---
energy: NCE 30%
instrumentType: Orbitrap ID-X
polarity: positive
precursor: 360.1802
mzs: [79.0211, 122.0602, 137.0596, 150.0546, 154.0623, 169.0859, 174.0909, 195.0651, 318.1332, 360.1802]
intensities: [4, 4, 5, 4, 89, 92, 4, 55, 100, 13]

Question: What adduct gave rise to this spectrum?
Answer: [M+H]+
Question: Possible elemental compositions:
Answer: C12H29N3O7S (+0.8 ppm), C20H25NO5 (-1.0 ppm), C16H21F4N5 (-1.1 ppm), C15H28F3NO3S (-3.6 ppm), C9H27ClN9O2P (+4.3 ppm); 26 CHNOPSFCl formulas within 5 ppm
Question: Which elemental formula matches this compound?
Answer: C20H25NO5
Question: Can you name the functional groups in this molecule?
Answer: amide; phenol; methoxy; benzene ring
Question: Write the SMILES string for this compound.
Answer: COc1cc(C(=O)Nc2cc(C)c(O)cc2C(C)C)cc(OC)c1OC
Question: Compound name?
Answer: N-(4-Hydroxy-2-isopropyl-5-methylphenyl)-3,4,5-trimethoxybenzamide
